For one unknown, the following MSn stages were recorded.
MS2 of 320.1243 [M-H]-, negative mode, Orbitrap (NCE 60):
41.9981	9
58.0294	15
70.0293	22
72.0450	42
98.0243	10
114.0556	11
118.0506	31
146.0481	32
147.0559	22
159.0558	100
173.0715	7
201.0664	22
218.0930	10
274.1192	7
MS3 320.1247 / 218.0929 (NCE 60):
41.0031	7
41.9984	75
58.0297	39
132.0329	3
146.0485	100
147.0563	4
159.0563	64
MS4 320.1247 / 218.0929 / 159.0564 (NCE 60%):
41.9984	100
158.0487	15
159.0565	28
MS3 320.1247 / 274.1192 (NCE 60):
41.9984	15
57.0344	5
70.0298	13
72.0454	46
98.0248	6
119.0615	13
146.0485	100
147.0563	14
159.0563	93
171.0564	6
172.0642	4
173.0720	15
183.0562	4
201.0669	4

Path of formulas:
C15H18N3O5-, minus C4H6O3 gives C11H12N3O2-, minus C2H5NO gives C9H7N2O-
C15H18N3O5-, minus CH2O2 gives C14H16N3O3-
Anyone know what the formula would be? C15H19N3O5. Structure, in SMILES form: CC(O)(CNC(=O)CCCc1ccc2[nH]c(=O)[nH]c2c1)C(=O)O.
